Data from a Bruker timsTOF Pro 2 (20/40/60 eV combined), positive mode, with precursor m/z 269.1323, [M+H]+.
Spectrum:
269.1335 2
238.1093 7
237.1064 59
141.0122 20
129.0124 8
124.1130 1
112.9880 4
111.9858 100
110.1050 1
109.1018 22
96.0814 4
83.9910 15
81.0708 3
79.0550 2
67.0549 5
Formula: C13H20N2O2S
Smiles: CCCC1(COC)CCCN1C(=O)c1cscn1
